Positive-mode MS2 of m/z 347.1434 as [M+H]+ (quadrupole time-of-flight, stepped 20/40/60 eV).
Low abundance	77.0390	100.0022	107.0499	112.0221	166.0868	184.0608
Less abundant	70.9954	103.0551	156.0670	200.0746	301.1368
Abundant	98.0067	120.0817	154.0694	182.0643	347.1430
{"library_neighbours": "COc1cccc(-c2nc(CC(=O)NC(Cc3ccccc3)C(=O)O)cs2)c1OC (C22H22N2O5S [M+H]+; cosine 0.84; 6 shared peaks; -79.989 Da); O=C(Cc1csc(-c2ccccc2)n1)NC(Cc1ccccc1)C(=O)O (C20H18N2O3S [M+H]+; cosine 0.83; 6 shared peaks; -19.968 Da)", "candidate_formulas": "C12H28Cl2N4OS (+0.1 ppm), C11H22N8OS2 (+0.9 ppm), C17H27ClO3S (-2.4 ppm), C18H22N2O3S (+2.9 ppm), C14H26F3O2PS (+5.2 ppm); 79 CHNOPSFCl formulas within 10 ppm", "formula": "C18H22N2O3S", "smiles": "CC(C)(C)c1nc(CC(=O)NC(Cc2ccccc2)C(=O)O)cs1", "name": "2-[2-(2-tert-butyl-1,3-thiazol-4-yl)acetamido]-3-phenylpropanoic acid"}
